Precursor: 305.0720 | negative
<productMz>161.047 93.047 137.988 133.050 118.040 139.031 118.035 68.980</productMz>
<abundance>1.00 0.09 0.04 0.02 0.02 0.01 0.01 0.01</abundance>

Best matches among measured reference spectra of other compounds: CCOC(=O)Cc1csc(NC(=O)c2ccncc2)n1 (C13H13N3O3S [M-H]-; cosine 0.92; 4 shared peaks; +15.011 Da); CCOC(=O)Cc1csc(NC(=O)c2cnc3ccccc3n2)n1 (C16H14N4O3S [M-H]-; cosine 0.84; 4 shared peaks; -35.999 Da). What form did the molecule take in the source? [M-H]-. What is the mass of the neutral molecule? 306.0787. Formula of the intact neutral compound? C13H14N4O3S. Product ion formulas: 137.988 C5H2N2OS-; 93.047 C5H5N2-. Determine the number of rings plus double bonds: 9. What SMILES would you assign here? CCOC(=O)Cc1csc(NC(=O)c2cnc(C)cn2)n1. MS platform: Bruker timsTOF Pro 2. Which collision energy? 60 eV. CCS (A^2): 177.3.
